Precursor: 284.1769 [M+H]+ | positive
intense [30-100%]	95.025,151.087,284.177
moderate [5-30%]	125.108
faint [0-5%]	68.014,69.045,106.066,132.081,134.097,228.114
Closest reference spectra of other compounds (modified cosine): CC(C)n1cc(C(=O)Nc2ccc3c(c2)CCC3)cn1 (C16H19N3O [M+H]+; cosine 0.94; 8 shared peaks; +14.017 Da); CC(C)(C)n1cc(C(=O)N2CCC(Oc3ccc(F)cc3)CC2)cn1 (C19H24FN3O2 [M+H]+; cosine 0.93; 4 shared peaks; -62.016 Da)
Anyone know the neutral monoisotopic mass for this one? 283.1685
Candidate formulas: C14H22FN3O2 (+0.1 ppm), C16H26ClNO (-2.4 ppm), C17H21N3O (+4.1 ppm), C13H27ClFNO2 (-6.4 ppm); 14 CHNOPSFCl formulas within 10 ppm
Formula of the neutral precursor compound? C17H21N3O
Hydrogen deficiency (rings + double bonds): 9
Give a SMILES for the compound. CC(C)Cn1cc(C(=O)Nc2ccc3c(c2)CCC3)cn1
Which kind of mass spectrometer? Bruker timsTOF Pro 2
Energy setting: stepped 20/40/60 eV
